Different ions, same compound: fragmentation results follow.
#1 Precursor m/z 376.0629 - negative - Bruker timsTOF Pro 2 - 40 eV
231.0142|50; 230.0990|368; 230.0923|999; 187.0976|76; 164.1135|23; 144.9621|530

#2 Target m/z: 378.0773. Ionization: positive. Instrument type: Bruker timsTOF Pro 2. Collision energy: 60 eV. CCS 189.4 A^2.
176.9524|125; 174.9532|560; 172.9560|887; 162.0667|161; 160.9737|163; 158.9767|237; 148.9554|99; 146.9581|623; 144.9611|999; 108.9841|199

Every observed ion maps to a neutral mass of 377.0702 from 376.0629 as [M-H]-, 377.0700 from 378.0773 as [M+H]+.
Q: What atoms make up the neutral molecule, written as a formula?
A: C18H17Cl2N3O2
Q: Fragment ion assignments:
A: from the [M+H]+ precursor, 172.9560 C7H3Cl2O+, 162.0667 C8H8N3O+, 144.9611 C6H3Cl2+, 108.9841 C6H2Cl+
Q: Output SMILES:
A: NC(=O)c1ccc(N2CCCC2)c(NC(=O)c2cc(Cl)ccc2Cl)c1
Q: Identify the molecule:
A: 3-(2,5-dichlorobenzamido)-4-(pyrrolidin-1-yl)benzamide
